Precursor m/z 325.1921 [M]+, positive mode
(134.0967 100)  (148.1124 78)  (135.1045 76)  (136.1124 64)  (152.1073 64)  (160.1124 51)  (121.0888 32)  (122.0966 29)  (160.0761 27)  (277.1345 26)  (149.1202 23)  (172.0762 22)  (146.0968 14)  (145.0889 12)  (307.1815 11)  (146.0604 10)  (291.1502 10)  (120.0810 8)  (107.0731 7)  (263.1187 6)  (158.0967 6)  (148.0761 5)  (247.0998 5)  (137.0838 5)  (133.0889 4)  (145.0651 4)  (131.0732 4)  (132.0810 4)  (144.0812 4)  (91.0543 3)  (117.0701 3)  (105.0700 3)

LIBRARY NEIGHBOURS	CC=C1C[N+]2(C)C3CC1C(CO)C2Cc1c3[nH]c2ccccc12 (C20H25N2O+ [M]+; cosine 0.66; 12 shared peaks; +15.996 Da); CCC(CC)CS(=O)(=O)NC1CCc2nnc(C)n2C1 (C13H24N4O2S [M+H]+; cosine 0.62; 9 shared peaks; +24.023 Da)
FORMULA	C20H25N2O2+
FRAGMENTS	152.1073 C9H14NO+; 148.1124 C10H14N+; 136.1124 C9H14N+; 135.1045 C9H13N+; 134.0967 C9H12N+
CLASS	Macroline alkaloids
NP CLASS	Alkaloids > Tryptophan alkaloids > Corynanthe type
NAME	Spegatrine
SMILES	CC=C1C[N+]2(C)C3CC1C(CO)C2Cc1c3[nH]c2ccc(O)cc12
INSTRUMENT	Orbitrap ID-X
COLLISION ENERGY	60% (normalized)
